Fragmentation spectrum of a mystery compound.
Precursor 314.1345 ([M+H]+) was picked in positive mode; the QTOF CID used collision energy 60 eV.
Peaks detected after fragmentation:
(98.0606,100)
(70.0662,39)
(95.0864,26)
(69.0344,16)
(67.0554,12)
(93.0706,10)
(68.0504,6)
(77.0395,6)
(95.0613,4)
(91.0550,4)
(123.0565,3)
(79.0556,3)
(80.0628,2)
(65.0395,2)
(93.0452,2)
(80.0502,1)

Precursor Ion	C14H21FN3O2S+
Formula	C14H20FN3O2S
Smiles	O=C1CCCN1Cc1nnc(SCC2(F)CCCCC2)o1
Name	1-[(5-{[(1-fluorocyclohexyl)methyl]sulfanyl}-1,3,4-oxadiazol-2-yl)methyl]pyrrolidin-2-one
